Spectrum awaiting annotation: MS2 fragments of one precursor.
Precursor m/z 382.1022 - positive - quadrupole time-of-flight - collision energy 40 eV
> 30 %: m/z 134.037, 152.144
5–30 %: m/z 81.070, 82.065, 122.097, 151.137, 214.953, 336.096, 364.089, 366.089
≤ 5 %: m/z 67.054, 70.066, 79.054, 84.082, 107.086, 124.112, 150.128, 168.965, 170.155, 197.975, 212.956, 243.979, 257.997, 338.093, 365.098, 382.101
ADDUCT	[M+H]+
FORMULA	C18H24BrNO3
SMILES	O=C(O)C(c1ccccc1Br)N1CCC(O)C(C2CCCC2)C1
